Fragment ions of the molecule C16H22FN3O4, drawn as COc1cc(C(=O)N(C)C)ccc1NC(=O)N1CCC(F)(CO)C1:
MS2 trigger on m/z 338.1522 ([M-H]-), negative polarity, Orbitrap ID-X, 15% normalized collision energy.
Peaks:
80.0498;16 [C5H6N-], 193.0970;30 [C10H13N2O2-], 203.0452;10 [C10H7N2O3-], 219.0761;8 [C11H11N2O3-], 318.1449;100 [C16H20N3O4-], 338.1507;35 [C16H21FN3O4-]
